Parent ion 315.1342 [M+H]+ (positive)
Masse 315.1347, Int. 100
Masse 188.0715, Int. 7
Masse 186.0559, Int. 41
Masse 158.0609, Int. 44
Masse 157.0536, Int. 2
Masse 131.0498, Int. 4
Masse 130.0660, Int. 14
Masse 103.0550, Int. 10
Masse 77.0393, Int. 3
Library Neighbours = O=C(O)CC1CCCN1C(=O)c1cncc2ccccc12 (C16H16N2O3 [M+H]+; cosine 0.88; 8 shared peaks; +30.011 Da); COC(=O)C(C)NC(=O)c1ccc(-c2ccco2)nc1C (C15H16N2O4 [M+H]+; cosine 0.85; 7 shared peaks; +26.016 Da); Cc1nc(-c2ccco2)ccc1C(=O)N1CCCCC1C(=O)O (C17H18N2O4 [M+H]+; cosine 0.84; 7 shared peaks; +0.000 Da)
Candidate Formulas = C17H18N2O4 (+0.8 ppm), C11H27N2O2PS2 (+5.6 ppm), C10H15FN8O3 (+5.8 ppm); 49 CHNOPSFCl formulas within 10 ppm
Formula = C17H18N2O4
Precursor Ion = C17H19N2O4+
Fragments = 186.0559 C11H8NO2+; 158.0609 C10H8NO+; 130.0660 C9H8N+
Smiles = Cc1nc(-c2ccco2)ccc1C(=O)N1CCCC(C(=O)O)C1
Instrument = Bruker timsTOF Pro 2
Collision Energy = 20/40/60 eV combined
Ccs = 171.9
